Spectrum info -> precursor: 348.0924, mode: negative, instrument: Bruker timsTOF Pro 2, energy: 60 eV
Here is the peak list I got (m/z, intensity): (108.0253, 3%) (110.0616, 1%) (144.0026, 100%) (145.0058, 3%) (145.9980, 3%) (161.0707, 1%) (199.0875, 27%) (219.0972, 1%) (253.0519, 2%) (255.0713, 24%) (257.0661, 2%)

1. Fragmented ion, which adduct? [M-H]-
2. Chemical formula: C17H17ClFN3O2
3. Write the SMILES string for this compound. O=C(Nc1ccc(F)c(Cl)c1)C1CCN(C(=O)c2ccc[nH]2)CC1
